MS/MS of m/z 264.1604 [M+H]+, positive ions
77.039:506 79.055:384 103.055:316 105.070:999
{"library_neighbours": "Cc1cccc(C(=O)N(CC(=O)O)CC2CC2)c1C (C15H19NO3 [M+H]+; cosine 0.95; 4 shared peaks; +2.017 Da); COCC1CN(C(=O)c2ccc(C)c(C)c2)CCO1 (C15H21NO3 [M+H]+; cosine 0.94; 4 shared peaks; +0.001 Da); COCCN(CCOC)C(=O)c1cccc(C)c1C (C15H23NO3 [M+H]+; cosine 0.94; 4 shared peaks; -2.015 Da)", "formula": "C15H21NO3", "fragments": "105.070 C8H9+; 79.055 C6H7+; 77.039 C6H5+", "groups": "ester, amide, benzene ring", "smiles": "C(C(=O)N(CC)CC(=O)OCC)c1ccc(C)cc1", "instrument": "Bruker timsTOF Pro 2", "collision_energy": "60 eV", "ccs": "164.3"}
